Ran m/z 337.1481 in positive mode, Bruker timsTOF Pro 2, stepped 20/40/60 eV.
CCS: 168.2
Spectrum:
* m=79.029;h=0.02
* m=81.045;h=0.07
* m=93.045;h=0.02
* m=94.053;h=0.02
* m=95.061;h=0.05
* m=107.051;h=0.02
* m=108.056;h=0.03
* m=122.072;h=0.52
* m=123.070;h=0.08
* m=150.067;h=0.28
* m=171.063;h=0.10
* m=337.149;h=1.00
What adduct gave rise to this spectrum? [M+H]+. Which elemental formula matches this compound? C16H18F2N4O2. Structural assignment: n1ccnc(N(C)CC(=O)NCc2cccc(OCC(F)F)c2)c1. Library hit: N-{[3-(2,2-difluoroethoxy)phenyl]methyl}-2-[methyl(pyrazin-2-yl)amino]acetamide.
